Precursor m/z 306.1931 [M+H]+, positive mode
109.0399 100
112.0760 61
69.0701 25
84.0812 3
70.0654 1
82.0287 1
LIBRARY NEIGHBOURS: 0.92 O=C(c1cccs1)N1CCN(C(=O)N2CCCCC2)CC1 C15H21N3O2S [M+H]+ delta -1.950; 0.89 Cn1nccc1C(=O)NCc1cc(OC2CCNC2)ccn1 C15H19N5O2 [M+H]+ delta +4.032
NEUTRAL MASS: 305.1852
CANDIDATE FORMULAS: C12H24FN5O3 (-1.6 ppm), C15H23N5O2 (+2.1 ppm), C15H31NOS2 (+3.7 ppm), C10H24ClN9 (+4.9 ppm), C10H21F2N9 (-9.7 ppm); 10 CHNOPSFCl formulas within 10 ppm
FORMULA: C15H23N5O2
DIAGNOSTIC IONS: 84.0812 = tetrahydropyridinium (piperidine type)
RDBE: 7
SMILES: Cn1cc(C(=O)N2CCN(C(=O)N3CCCCC3)CC2)cn1
INSTRUMENT: Bruker timsTOF Pro 2
COLLISION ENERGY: 40 eV
CCS: 169.2
